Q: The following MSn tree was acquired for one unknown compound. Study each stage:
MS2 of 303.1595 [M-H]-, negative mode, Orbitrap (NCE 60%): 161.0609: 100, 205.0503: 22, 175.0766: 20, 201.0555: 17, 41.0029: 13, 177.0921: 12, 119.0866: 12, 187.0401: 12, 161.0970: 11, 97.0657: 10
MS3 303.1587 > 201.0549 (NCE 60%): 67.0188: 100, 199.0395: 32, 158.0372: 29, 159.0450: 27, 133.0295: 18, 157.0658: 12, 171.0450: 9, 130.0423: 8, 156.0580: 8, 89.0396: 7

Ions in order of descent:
C18H23O4- -(C6H14O)-> C12H9O3-
{"formula": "C18H24O4", "class": "Benzoic acids and derivatives", "name": "(R)-7-butyl-6,8-dihydroxy-3-[(3E)-pent-3-en-1-yl]-3,4-dihydroisochromen-1-one", "smiles": "CC=CCCC1Cc2cc(O)c(CCCC)c(O)c2C(=O)O1", "reported_from": "Crassocephalum crepidioides"}
